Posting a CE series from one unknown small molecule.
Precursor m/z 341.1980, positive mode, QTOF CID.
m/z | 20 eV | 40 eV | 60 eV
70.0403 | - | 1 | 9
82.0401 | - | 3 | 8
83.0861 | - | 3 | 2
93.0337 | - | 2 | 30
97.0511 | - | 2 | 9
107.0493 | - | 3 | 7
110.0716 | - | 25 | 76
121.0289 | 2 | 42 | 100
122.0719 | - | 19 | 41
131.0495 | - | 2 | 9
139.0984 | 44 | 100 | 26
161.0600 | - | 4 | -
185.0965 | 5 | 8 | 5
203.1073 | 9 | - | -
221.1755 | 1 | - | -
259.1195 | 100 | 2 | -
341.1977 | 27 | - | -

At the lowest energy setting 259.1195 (C13H15N4O2+) is the base peak; at the highest, 121.0289 (C7H5O2+) is.
{"adduct": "[M+H]+", "fragments": "259.1195 C13H15N4O2+; 139.0984 C6H11N4+; 122.0719 C6H8N3+; 121.0289 C7H5O2+; 110.0716 C5H8N3+; 93.0337 C6H5O+", "formula": "C19H24N4O2", "smiles": "O=C(NCc1nncn1C1CC1)c1ccccc1OC1CCCCC1"}
